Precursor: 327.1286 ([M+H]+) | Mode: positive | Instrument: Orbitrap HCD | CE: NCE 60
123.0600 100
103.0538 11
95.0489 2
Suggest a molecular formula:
C14H19FN4O2S
Translate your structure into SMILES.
Cc1cc(F)ccc1Cn1cc(C(C)(C)NS(C)(=O)=O)nn1
